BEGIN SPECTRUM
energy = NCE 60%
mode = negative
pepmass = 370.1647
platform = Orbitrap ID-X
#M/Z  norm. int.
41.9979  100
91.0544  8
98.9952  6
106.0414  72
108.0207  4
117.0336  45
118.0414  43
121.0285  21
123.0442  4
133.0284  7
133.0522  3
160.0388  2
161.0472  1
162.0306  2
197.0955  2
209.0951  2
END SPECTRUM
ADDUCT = [M-H]-
DIAGNOSTIC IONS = 41.9979 = cyanate
FORMULA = C21H25NO5
CLASS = Organic acids and derivatives > Carboxylic acids and derivatives > Amino acids, peptides, and analogues
SMILES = CC(C)(C)OC(=O)NC(Cc1ccc(OCc2ccccc2)cc1)C(=O)O
NAME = Boc-Tyr(Bzl)-OH
